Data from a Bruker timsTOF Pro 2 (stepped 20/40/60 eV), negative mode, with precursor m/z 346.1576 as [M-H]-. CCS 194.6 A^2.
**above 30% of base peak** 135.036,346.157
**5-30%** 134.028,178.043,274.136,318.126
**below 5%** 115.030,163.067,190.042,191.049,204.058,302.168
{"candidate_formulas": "C18H22FN3O3 (+1.0 ppm), C15H23F2N3O4 (-2.3 ppm), C14H21N9S (+2.3 ppm), C10H21N9O5 (-4.9 ppm), C11H27FN3O6P (+7.9 ppm); 48 CHNOPSFCl formulas within 10 ppm", "formula": "C18H22FN3O3", "precursor_ion": "C18H21FN3O3-", "smiles": "CCOC(=O)C1(C(C)C)CCN(C(=O)c2cc(F)cc3[nH]cnc23)C1"}
